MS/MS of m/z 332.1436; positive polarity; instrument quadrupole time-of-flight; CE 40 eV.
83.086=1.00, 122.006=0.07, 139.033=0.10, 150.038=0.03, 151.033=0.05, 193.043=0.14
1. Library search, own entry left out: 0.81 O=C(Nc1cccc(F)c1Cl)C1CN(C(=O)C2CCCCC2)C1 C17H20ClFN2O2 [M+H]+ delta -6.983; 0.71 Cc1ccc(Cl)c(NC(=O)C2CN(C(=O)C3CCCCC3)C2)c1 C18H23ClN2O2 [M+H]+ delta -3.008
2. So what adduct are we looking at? [M+H]+
3. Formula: C17H21N3O2S
4. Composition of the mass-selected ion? C17H22N3O2S+
5. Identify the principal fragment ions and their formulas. 193.043 C9H9N2OS+, 151.033 C7H7N2S+, 139.033 C6H7N2S+, 83.086 C6H11+
6. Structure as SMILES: N1(C(=O)C2CCCCC2)CC(c2nc(-c3cscc3C)no2)C1
7. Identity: 5-(1-cyclohexanecarbonylazetidin-3-yl)-3-(4-methylthiophen-3-yl)-1,2,4-oxadiazole
